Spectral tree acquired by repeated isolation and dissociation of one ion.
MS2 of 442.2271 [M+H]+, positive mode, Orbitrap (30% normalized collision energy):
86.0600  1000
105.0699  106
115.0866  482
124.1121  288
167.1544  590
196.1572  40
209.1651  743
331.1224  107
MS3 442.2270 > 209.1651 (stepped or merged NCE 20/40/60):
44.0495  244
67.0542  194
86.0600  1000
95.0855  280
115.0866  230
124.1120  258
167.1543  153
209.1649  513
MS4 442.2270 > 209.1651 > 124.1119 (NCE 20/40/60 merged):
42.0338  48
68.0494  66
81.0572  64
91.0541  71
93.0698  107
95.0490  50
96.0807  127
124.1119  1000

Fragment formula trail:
C23H32N5O2S+ -(C11H11N3OS)-> C12H21N2O+ -(C4H7NO)-> C8H14N+
Formula	C23H31N5O2S
Smiles	CC(=O)N1CCN(Cc2nnc(C(=O)NCc3ccc(C)cc3)s2)CC12CCCCC2
